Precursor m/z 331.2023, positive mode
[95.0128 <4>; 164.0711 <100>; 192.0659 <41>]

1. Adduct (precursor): [M+H]+
2. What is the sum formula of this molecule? C19H26N2O3
3. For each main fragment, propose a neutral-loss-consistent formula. 192.0659 C10H10NO3+, 164.0711 C9H10NO2+, 95.0128 C5H3O2+
4. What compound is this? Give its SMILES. O=C(NC1CC1C1CCCCC1)C1CCCN1C(=O)c1ccco1
5. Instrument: Bruker timsTOF Pro 2
6. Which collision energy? 20 eV
7. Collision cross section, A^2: 187.7
